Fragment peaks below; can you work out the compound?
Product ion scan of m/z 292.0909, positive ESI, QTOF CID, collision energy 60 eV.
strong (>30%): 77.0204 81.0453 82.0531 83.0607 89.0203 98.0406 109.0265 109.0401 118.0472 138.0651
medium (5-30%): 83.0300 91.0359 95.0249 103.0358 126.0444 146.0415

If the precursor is [M+H]+, then M = 292.0909 - 1.0073 = 291.0836 Da.
Of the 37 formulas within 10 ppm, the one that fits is C11H12F3N3O3 (+1.9 ppm, RDBE 6).
Reading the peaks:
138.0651 C6H8N3O+, loss of C5H5F3O2
109.0401 C5H5N2O+, loss of C6H8F3NO2
109.0265 C4H4F3+, loss of C7H9N3O3
89.0203 C4H3F2+, loss of C7H10FN3O3
83.0607 C4H7N2+, loss of C7H6F3NO3
82.0531 C4H6N2+, loss of C7H7F3NO3
77.0204 C3H3F2+, loss of C8H10FN3O3
Everything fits Cn1cncc1C(=O)N1CCC(C(=O)O)(C(F)(F)F)C1, a C11H12F3N3O3 molecule.
